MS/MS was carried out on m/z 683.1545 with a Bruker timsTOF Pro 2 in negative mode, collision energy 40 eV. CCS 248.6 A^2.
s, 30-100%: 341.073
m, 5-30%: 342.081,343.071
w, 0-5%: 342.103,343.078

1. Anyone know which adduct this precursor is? [2M-H]-
2. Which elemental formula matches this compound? C15H19ClN2O3S
